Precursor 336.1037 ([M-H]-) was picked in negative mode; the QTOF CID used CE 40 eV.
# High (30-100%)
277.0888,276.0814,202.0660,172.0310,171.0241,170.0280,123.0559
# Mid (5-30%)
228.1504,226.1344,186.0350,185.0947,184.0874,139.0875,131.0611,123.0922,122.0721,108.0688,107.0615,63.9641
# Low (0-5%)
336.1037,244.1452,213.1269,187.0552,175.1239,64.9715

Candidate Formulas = C15H19N3O4S (+4.0 ppm), C11H21FN5O2PS (-8.3 ppm), C18H13F2N5 (-8.7 ppm); 67 CHNOPSFCl formulas within 10 ppm
Formula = C15H19N3O4S
Smiles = CC(C)c1nc(S(=O)(=O)NCc2cccc(C(=O)O)c2)cn1C
